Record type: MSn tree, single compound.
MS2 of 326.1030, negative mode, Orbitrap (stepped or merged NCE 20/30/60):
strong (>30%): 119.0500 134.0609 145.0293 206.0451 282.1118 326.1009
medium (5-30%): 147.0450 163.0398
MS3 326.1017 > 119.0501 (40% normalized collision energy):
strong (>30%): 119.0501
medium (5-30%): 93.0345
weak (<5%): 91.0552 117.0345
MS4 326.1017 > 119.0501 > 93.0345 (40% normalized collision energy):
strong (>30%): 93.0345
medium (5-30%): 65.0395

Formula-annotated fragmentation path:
C18H16NO5- -(C10H9NO4)-> C8H7O- -(C2H2)-> C6H5O-
Q: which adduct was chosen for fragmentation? [M-H]-
Deduce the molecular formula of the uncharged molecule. C18H17NO5
Classification: Organic acids and derivatives > Carboxylic acids and derivatives > Amino acids, peptides, and analogues
Connectivity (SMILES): C(=O)(O)C(Cc1ccc(O)cc1)NC(=O)C=Cc1ccc(O)cc1
Name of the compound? (2S)-3-(4-hydroxyphenyl)-2-[3-(4-hydroxyphenyl)prop-2-enamido]propanoic acid
